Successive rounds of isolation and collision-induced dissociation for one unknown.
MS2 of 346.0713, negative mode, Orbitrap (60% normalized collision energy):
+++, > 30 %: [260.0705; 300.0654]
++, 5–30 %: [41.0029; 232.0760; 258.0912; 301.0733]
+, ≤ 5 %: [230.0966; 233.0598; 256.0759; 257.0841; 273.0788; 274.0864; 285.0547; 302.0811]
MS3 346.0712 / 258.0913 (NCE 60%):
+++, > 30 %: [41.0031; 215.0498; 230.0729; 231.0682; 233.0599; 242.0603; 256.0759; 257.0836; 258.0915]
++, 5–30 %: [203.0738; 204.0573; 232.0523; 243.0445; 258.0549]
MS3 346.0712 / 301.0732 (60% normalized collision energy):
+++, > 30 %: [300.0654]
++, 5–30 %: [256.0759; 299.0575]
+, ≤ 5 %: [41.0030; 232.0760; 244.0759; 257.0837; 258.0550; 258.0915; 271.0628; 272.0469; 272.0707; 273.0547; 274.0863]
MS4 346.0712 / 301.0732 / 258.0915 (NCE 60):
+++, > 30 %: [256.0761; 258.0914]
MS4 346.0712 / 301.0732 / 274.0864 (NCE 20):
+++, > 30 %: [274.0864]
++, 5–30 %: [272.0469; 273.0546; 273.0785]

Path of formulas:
C20H12NO5-, minus C2O4 gives C18H12NO-
C20H12NO5-, minus CHO2 gives C19H11NO3-
adduct	[M-H]-
formula	C20H13NO5
class	Benzopyrans / 1-benzopyrans
name	6-Aminofluorescein
smiles	Nc1ccc2c(c1)C1(OC2=O)c2ccc(O)cc2Oc2cc(O)ccc21
